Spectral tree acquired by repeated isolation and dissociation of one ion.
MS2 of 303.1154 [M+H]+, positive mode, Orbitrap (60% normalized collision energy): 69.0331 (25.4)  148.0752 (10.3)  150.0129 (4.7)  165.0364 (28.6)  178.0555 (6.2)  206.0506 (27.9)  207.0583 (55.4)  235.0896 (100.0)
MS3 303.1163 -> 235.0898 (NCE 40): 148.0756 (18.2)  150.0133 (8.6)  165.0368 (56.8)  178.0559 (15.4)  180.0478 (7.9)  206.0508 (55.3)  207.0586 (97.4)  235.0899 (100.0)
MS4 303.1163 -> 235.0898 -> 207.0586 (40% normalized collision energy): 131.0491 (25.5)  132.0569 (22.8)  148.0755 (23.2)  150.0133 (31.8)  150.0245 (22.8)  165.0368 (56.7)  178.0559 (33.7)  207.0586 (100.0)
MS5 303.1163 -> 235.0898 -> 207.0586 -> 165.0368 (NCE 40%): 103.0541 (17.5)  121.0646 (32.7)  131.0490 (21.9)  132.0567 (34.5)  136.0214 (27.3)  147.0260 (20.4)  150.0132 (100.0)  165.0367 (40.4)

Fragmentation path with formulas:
C16H19N2O2S+ -(C4H4O)-> C12H15N2OS+ -(C2H4)-> C10H11N2OS+ -(CH2N2)-> C9H9OS+
{"formula": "C16H18N2O2S", "smiles": "CCOc1ccc(-c2nc(NC(=O)C3CC3)sc2C)cc1"}
